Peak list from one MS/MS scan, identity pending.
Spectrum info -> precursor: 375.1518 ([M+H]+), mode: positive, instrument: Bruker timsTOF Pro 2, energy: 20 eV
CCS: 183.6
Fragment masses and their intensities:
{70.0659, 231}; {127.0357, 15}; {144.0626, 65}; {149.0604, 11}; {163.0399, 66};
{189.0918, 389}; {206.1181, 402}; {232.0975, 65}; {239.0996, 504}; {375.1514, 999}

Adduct [M+H]+ -> M = 375.1518 - 1.0073 = 374.1445 Da
101 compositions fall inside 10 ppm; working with C20H20F2N2O3 (+0.9 ppm; RDBE 11).
Which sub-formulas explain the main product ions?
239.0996 C12H13F2N2O+, loss of C8H8O2
232.0975 C13H14NO3+, loss of C7H7F2N
206.1181 C12H16NO2+, loss of C8H5F2NO
144.0626 C7H8F2N+, loss of C13H13NO3
70.0659 C4H8N+, loss of C16H13F2NO3; pyrrolinium (proline/pyrrolidine immonium)
Which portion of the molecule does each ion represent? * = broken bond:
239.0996 *C1CCCN1C(=O)NCc1cc(F)ccc1F
232.0975 *C(=O)N1CCCC1c1cccc2c1OCCO2
206.1181 *N1CCCC1c1cccc2c1OCCO2
144.0626 *NCc1cc(F)ccc1F
Result: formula C20H20F2N2O3, SMILES O=C(NCc1cc(F)ccc1F)N1CCCC1c1cccc2c1OCCO2
